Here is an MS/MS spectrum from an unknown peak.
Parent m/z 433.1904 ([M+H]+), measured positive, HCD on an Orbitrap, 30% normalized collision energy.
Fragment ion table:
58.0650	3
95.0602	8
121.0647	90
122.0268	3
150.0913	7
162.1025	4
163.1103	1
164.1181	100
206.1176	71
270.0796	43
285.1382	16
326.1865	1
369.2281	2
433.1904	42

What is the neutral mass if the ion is [M+H]+? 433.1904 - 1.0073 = 432.1831 Da.
Formula: C21H28N4O4S, 0.0 ppm, RDBE 10 (one of 83 candidates at 5 ppm).
Going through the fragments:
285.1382 C12H21N4O2S+, loss of C9H8O2
270.0796 C12H16NO4S+, loss of C9H13N3
206.1176 C12H16NO2+, loss of C9H13N3O2S
164.1181 C9H14N3+, loss of C12H15NO4S
121.0647 C8H9O+, loss of C13H20N4O3S; methoxybenzyl
Formula C21H28N4O4S - structure c1ccc(N2CCN(S(=O)(=O)CCCNC(=O)Cc3ccc(OC)cc3)CC2)nc1.
